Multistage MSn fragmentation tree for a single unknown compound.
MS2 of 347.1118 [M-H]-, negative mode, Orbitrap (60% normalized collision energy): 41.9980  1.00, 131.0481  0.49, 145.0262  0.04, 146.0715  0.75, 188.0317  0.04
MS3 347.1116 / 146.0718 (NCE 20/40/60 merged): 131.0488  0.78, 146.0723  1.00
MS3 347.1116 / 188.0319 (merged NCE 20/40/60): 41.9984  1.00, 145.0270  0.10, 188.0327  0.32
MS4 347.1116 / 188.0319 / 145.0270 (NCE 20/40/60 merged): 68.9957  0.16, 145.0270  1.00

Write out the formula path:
C17H14F3N4O-, minus C9H6F3NO gives C8H8N3-
FORMULA	C17H15F3N4O
SMILES	Cn1c(CCNC(=O)c2ccc(C(F)(F)F)cc2)nc2cccnc21
NAME	N-(2-{3-METHYL-3H-IMIDAZO[4,5-B]PYRIDIN-2-YL}ETHYL)-4-(TRIFLUOROMETHYL)BENZAMIDE
